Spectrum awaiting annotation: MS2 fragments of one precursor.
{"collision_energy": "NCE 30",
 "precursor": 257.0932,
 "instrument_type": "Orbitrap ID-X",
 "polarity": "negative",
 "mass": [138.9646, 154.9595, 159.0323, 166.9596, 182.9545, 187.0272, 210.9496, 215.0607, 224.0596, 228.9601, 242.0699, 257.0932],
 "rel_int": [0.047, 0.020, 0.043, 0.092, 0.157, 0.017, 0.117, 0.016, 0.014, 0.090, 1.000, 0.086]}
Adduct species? [M-H]-
Exact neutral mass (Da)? 258.1004
What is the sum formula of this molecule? C14H14N2O3
rdbe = 9
What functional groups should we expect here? amide, methoxy, benzene ring, pyridine
Proposed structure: COc1ccc2[nH]c(=O)c(C(=O)NC3CC3)cc2c1
